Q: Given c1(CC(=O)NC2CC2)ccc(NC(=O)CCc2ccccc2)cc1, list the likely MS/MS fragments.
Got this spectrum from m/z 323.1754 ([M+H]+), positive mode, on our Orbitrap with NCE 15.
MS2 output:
58.0648 <100>(C3H8N+) 106.0647 <6>(C7H8N+) 238.1226 <15>(C16H16NO+) 266.1175 <52>(C17H16NO2+) 323.1750 <24>(C20H23N2O2+)
